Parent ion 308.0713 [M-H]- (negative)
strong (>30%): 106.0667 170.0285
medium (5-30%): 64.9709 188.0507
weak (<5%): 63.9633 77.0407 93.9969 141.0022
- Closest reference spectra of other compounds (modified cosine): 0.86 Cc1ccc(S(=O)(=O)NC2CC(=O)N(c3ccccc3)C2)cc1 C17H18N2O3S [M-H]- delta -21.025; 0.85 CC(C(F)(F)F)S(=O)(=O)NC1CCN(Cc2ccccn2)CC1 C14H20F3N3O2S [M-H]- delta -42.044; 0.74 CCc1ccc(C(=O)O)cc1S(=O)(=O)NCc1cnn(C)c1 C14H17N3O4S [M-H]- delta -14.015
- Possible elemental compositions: C13H15N3O4S (+0.8 ppm), C8H18F2NO7P (-1.0 ppm), C11H12FN7OS (-7.2 ppm), C13H15F4NOS (-8.0 ppm), C15H13F2NO4 (-8.7 ppm); 56 CHNOPSFCl formulas within 10 ppm
- State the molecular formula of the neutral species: C13H15N3O4S
- Formula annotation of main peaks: 188.0507 C6H10N3O2S-, 170.0285 C7H8NO2S-, 64.9709 HO2S-
- What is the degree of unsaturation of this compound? 8
- Output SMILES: CN(Cc1cnn(C)c1)S(=O)(=O)c1cccc(C(=O)O)c1
- Annotated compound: 3-{methyl[(1-methyl-1H-pyrazol-4-yl)methyl]sulfamoyl}benzoic acid
- Instrument: Bruker timsTOF Pro 2
- CE: 40 eV
- CCS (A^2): 163.8
